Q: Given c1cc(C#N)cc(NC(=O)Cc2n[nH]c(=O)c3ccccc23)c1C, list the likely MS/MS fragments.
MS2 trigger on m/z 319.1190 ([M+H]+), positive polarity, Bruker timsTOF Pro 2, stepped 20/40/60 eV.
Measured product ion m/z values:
strong (>30%): 103.055 159.056 187.051 319.119
medium (5-30%): 77.039 102.047
weak (<5%): 130.042 301.108
Ion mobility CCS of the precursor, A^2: 176.4
